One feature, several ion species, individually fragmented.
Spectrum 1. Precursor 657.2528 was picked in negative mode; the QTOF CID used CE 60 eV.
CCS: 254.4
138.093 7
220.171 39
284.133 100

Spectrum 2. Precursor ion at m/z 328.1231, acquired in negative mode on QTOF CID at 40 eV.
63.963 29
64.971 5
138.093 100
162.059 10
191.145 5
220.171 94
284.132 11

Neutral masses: 329.1300 from 657.2528 as [2M-H]-, 329.1304 from 328.1231 as [M-H]-.
Formula	C15H23NO5S
Fragments	from the [2M-H]- precursor, 284.133 C14H22NO3S-, 220.171 C14H22NO-, 138.093 C8H12NO-
Smiles	O=C(O)C1(C(=O)NCC2CCS(=O)(=O)CC2)CC2(CCC2)C1
